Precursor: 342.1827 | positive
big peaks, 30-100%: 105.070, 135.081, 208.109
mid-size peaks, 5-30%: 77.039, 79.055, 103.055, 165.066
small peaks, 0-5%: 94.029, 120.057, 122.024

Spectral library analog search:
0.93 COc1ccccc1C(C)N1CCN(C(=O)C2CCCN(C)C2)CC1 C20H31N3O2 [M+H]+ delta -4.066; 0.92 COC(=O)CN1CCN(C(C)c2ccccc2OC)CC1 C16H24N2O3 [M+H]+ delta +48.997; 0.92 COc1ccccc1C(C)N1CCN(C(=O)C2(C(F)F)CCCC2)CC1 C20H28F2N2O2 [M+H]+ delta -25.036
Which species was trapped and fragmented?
[M+H]+
Elemental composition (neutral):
C19H23N3O3
State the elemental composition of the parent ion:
C19H24N3O3+
Note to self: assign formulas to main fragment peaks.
208.109 C10H14N3O2+, 165.066 C8H9N2O2+, 135.081 C9H11O+, 105.070 C8H9+, 103.055 C8H7+, 94.029 C5H4NO+, 79.055 C6H7+, 77.039 C6H5+
Diagnostic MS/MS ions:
77.039 = phenyl
Resolved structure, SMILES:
COc1ccccc1C(C)N1CCN(C(=O)c2cccc(=O)[nH]2)CC1
MS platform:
Bruker timsTOF Pro 2
CE:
stepped 20/40/60 eV
Collision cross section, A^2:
183.6
